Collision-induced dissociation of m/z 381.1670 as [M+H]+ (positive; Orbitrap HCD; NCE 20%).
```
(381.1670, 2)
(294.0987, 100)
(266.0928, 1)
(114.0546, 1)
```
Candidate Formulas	C19H20N6O3 (+0.1 ppm), C11H21F5N6O3 (+0.5 ppm), C9H26F2N8O2S2 (+2.4 ppm), C16H26F6OS (-3.0 ppm), C14H29ClN6S2 (+3.6 ppm); 48 CHNOPSFCl formulas within 5 ppm
Formula	C19H20N6O3
Fragments	294.0987 C15H12N5O2+
Smiles	Cc1ccc(NC(=O)c2ccnc3c2nnn3C)cc1C(=O)N1CCOCC1
